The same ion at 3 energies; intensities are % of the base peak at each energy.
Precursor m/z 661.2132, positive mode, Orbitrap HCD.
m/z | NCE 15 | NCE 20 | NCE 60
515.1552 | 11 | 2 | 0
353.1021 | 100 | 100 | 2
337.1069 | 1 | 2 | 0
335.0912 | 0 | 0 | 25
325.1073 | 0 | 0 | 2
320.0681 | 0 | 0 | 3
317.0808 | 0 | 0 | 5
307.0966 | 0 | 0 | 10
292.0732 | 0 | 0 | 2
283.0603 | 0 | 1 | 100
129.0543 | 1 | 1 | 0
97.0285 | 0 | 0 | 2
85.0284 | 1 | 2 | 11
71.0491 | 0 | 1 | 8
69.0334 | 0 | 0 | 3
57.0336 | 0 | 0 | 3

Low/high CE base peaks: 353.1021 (C20H17O6+) / 283.0603 (C16H11O5+).
1. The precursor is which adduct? [M+H]+
2. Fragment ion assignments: 515.1552 C26H27O11+, 353.1021 C20H17O6+, 335.0912 C20H15O5+, 283.0603 C16H11O5+, 85.0284 C4H5O2+
3. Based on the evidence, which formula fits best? C32H36O15
4. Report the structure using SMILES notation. CC1OC(OCC2OC(OCC3(C)C=Cc4c(cc5occ(-c6ccc(O)cc6)c(=O)c5c4O)O3)C(O)C(O)C2O)C(O)C(O)C1O
